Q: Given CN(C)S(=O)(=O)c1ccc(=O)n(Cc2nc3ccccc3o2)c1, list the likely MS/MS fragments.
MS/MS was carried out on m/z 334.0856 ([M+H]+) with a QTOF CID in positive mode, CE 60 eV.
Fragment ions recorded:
77.039;0.65|78.034;0.04|92.026;0.05|102.034;0.29|104.050;0.95
105.034;0.04|130.040;0.04|132.045;1.00
